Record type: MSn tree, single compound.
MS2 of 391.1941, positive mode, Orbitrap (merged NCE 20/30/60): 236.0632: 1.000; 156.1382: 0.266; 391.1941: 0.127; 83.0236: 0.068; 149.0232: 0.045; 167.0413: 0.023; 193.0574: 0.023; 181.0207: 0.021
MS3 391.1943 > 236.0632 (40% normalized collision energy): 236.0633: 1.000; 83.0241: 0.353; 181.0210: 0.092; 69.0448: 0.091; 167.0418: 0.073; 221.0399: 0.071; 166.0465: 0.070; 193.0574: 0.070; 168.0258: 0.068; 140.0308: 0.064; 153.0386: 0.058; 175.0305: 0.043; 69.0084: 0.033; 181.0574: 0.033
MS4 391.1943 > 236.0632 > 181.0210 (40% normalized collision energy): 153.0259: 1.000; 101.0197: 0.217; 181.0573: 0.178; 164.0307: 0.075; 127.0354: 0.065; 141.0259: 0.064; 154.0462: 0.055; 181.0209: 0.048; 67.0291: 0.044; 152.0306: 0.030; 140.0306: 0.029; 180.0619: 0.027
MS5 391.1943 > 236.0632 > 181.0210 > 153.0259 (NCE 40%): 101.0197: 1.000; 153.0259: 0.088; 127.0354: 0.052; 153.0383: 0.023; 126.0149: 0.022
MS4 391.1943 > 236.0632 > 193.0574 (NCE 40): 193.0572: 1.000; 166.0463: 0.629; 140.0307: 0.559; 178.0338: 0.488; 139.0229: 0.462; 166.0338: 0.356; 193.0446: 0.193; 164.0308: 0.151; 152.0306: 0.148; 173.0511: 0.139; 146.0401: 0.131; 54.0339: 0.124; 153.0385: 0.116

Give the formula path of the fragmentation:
C20H25F2N4O2+ -(C9H17NO)-> C11H8F2N3O+ -(CHNO)-> C10H7F2N2+
Adduct: [M+H]+
Formula: C20H24F2N4O2
Smiles: Cn1nc(-c2ccc(F)cc2F)cc1NC(=O)N1CCCC2(CCOCC2)C1
